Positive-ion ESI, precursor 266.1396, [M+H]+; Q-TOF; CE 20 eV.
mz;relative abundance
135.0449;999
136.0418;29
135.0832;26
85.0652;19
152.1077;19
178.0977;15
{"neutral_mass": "265.1314", "candidate_formulas": "C7H16F5N5 (-1.0 ppm), C14H19NO4 (+3.5 ppm), C12H16FN5O (-5.9 ppm), C8H20N5O3P (+7.3 ppm), C14H20ClN3 (-8.5 ppm); 14 CHNOPSFCl formulas within 10 ppm", "formula": "C14H19NO4", "fragments": "135.0449 C8H7O2+", "smiles": "Cc1ccc(C(=O)OCC(=O)NC(C)(C)C)c(O)c1"}
